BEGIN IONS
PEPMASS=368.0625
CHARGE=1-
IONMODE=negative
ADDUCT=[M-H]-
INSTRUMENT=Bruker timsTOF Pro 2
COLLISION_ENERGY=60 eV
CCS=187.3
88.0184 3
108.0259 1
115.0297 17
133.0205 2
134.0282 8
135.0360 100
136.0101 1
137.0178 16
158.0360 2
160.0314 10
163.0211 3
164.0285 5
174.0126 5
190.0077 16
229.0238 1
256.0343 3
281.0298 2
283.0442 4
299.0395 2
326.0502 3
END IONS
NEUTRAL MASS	369.0696
FRAGMENTS	190.0077 C8H4N3OS-, 174.0126 C8H4N3S-, 164.0285 C7H6N3S-, 160.0314 C8H3FN3-, 135.0360 C7H4FN2-, 115.0297 C7H3N2-
FORMULA	C17H12FN5O2S
RDBE	14
SMILES	O=C(C)Nc1nc2ccc(NC(=O)c3cc(F)cc4[nH]cnc34)cc2s1
